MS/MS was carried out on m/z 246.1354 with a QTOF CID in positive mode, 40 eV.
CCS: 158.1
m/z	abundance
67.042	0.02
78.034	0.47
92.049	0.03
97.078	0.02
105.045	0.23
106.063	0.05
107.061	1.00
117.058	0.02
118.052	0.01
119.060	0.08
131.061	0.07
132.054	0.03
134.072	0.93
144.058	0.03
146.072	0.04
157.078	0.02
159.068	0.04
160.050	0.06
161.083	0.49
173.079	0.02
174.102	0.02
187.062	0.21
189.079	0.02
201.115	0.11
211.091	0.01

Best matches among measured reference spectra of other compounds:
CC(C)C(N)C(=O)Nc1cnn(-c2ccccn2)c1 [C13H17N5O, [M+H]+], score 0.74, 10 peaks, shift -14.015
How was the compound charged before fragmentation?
[M+H]+
Molecular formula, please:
C12H15N5O
What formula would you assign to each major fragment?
201.115 C11H13N4+, 187.062 C9H7N4O+, 161.083 C8H9N4+, 159.068 C8H7N4+, 146.072 C8H8N3+, 134.072 C7H8N3+, 132.054 C7H6N3+, 78.034 C5H4N+
How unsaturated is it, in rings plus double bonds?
8
Structure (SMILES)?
CCC(N)C(=O)Nc1cnn(-c2ccccn2)c1
